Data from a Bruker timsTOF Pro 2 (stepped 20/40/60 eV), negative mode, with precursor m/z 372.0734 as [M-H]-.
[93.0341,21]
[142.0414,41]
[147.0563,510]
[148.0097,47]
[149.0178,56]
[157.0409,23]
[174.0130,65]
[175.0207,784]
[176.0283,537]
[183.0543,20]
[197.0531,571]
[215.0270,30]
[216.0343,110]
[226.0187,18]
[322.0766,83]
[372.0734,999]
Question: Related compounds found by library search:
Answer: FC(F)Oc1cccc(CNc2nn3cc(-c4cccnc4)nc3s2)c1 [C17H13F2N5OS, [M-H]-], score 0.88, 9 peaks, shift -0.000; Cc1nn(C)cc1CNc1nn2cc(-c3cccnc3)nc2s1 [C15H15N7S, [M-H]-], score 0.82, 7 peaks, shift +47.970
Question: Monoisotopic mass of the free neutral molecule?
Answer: 373.0809
Question: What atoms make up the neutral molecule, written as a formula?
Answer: C17H13F2N5OS
Question: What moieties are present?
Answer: benzene ring; pyridine; imidazole
Question: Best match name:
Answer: N-{[2-(difluoromethoxy)phenyl]methyl}-6-(pyridin-3-yl)imidazo[2,1-b][1,3,4]thiadiazol-2-amine
Question: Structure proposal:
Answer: FC(F)Oc1ccccc1CNc1nn2cc(-c3cccnc3)nc2s1
